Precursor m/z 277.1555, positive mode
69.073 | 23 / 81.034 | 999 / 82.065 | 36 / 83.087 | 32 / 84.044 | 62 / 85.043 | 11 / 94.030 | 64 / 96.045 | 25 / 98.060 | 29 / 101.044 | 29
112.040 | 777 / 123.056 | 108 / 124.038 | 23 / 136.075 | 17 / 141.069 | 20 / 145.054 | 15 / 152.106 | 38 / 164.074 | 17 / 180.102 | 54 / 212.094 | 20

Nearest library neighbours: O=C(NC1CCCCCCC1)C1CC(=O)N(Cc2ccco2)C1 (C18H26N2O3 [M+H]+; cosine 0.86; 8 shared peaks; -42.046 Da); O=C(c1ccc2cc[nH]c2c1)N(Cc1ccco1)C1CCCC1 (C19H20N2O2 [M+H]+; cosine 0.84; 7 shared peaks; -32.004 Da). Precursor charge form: [M+H]+. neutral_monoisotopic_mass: 276.1474. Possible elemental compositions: C15H20N2O3 (+3.0 ppm), C9H21N6O2P (+6.7 ppm), C15H23ClF2 (+9.4 ppm); 14 CHNOPSFCl formulas within 10 ppm. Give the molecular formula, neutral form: C15H20N2O3. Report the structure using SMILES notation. O=C(NC1CCCC1)C1CC(=O)N(Cc2ccco2)C1. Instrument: Bruker timsTOF Pro 2. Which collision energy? 40 eV. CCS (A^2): 168.9.
